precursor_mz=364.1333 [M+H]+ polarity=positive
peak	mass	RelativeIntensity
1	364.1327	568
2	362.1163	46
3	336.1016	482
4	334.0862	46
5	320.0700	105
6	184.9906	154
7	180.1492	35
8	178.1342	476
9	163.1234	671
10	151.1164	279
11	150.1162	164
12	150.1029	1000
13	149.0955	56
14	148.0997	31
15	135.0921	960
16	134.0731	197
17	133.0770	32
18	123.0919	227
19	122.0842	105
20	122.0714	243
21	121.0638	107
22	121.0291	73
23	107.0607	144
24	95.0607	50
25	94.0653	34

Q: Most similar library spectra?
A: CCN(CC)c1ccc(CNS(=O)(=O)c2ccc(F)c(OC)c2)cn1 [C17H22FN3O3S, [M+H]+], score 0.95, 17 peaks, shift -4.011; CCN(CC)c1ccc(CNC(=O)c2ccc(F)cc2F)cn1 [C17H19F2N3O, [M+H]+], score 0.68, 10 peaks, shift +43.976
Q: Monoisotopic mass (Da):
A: 363.1253
Q: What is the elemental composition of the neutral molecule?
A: C17H21N3O4S
Q: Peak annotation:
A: 336.1016 C15H18N3O4S+; 184.9906 C7H5O4S+; 178.1342 C10H16N3+; 163.1234 C10H15N2+; 150.1162 C9H14N2+; 150.1029 C8H12N3+; 135.0921 C8H11N2+; 123.0919 C7H11N2+
Q: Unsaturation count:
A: 9
Q: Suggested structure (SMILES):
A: CCN(CC)c1ccc(CNS(=O)(=O)c2cccc3c2OCO3)cn1
Q: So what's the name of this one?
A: N-{[6-(diethylamino)pyridin-3-yl]methyl}-1,3-dioxaindane-4-sulfonamide
Q: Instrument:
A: Bruker timsTOF Pro 2
Q: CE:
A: 40 eV
Q: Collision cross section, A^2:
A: 190.2
